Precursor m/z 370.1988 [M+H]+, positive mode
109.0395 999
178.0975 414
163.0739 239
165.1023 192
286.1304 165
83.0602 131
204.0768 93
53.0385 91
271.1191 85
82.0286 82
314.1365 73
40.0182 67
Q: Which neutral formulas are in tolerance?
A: C18H23N7O2 (+0.5 ppm), C13H26F3N7S (-2.0 ppm), C15H27ClF3N5 (+2.2 ppm); 26 CHNOPSFCl formulas within 5 ppm
Q: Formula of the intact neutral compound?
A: C18H23N7O2
Q: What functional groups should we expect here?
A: amide; methoxy; benzene ring; pyrazole
Q: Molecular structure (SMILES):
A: COc1ccc(NC(=O)c2cnn(C(C)(C)C)c2C)cc1-n1nnnc1C
Q: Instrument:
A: Orbitrap ID-X, MSn scans merged into one pseudo-MS2
Q: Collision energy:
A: NCE 20/30/40/60 merged
